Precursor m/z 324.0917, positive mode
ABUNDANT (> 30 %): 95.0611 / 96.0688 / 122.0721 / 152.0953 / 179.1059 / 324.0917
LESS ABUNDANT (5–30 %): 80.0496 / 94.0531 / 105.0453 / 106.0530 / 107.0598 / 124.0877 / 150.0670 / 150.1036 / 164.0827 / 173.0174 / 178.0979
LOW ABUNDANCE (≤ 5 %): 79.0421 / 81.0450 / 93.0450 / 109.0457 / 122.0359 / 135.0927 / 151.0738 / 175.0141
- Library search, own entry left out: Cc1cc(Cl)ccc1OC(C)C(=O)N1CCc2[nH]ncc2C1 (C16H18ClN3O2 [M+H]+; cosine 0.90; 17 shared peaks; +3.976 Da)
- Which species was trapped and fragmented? [M+H]+
- Anyone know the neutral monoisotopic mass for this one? 323.0837
- MolecularFormula: C15H15ClFN3O2
- Looking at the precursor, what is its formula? C15H16ClFN3O2+
- Key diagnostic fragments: 109.0457 = fluorobenzyl
- Best-matching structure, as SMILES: CC(Oc1ccc(F)cc1Cl)C(=O)N1CCc2[nH]ncc2C1
- Name: 2-(2-chloro-4-fluorophenoxy)-1-{1H,4H,5H,6H,7H-pyrazolo[4,3-c]pyridin-5-yl}propan-1-one
- MS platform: Bruker timsTOF Pro 2
- Which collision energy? 20/40/60 eV combined
- CCS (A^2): 170.6
